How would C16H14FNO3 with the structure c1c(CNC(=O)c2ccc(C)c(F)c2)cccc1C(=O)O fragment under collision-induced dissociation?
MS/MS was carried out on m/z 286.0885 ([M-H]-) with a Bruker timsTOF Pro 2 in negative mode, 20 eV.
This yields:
242.100(100.0),286.089(35.8),151.044(29.8),152.053(14.0),109.047(11.0)
CCS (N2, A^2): 179.0
